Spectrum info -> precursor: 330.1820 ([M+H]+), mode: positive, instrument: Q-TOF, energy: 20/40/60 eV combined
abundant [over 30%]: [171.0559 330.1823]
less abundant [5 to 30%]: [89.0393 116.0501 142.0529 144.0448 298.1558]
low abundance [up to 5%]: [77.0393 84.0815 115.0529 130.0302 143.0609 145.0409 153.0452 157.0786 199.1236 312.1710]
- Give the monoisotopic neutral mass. 329.1739
- Formula, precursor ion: C18H24N3O3+
- Interpreted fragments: 298.1558 C17H20N3O2+, 171.0559 C10H7N2O+, 145.0409 C8H5N2O+, 142.0529 C9H6N2+, 116.0501 C8H6N+
- Write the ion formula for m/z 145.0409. C8H5N2O+
- Name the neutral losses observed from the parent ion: CH4O (methanol) to 298.1558
- What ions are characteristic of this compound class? 77.0393 = phenyl
- Based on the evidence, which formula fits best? C18H23N3O3
- Sum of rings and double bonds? 9
- Anyone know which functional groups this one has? amide; methoxy; benzene ring; morpholine; pyrazole
- So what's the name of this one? 6-(methoxymethyl)-2,2-dimethyl-4-(1-phenyl-1H-pyrazole-5-carbonyl)morpholine
- Putative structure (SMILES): COCC1CN(C(=O)c2ccnn2-c2ccccc2)CC(C)(C)O1
